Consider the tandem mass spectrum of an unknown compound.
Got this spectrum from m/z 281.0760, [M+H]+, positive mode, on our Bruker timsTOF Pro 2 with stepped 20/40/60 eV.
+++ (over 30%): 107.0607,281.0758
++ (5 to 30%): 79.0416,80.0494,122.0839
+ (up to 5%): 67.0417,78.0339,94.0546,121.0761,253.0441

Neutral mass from [M+H]+: 281.0760 - 1.0073 = 280.0687 Da.
Taking C13H13FN2O2S from the 43 candidates at 10 ppm (+2.0 ppm error, RDBE 8).
How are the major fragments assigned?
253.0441 C11H10FN2O2S+, loss of ethylene (C2H4)
122.0839 C7H10N2+, loss of C6H4FO2S
121.0761 C7H9N2+, loss of C6H5FO2S
107.0607 C6H7N2+, loss of C7H7FO2S
80.0494 C5H6N+, loss of C8H8FNO2S
79.0416 C5H5N+, loss of C8H9FNO2S
Final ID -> CCN(c1ccncc1)S(=O)(=O)c1ccccc1F | C13H13FN2O2S
